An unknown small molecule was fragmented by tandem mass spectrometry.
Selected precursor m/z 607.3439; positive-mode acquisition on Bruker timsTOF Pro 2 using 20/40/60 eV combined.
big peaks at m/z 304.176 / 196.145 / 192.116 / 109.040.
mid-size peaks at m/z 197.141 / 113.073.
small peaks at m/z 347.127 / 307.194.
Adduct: [2M+H]+
Neutral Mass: 303.1695
Precursor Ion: C30H43N10O4+
Fragments: 304.176 C15H22N5O2+; 196.145 C10H18N3O+; 109.040 C5H5N2O+
Formula: C15H21N5O2
Rdbe: 8
Groups: amide, pyrazole
Smiles: CCn1cc(OC2CCCC2NC(=O)c2cn[nH]c2C)cn1
